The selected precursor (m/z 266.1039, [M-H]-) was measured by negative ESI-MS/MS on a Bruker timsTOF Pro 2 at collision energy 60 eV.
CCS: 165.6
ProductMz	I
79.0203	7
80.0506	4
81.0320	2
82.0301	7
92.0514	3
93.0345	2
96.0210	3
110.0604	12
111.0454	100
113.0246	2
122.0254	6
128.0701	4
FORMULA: C13H17NO5
RDBE: 6
SMILES: COCc1ccc(C(=O)NC2CCC(C(=O)O)C2)o1
